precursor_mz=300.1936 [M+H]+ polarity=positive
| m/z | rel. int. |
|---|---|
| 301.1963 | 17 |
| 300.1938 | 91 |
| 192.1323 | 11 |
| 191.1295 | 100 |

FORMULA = C15H21N7
FRAGMENTS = 191.1295 C10H15N4+
RDBE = 9
GROUPS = pyrrolidine, pyrimidine
SMILES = CNc1cc(N2CCCC2CNc2ccnc(C)n2)ncn1
INSTRUMENT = Bruker timsTOF Pro 2
COLLISION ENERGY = 20 eV
CCS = 176.7
